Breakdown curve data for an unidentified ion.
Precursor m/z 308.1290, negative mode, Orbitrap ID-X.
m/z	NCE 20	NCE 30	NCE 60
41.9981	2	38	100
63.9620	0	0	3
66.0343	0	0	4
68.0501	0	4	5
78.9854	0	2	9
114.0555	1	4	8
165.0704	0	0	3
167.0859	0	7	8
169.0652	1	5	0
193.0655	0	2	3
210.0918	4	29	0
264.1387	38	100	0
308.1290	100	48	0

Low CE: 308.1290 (C19H18NO3-) most intense. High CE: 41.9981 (CNO-) most intense.
adduct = [M-H]-
fragments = 264.1387 C18H18NO-, 210.0918 C14H12NO-, 41.9981 CNO-
formula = C19H19NO3
smiles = O=C(O)C1CCN(C(=O)C2CC2c2ccc3ccccc3c2)C1
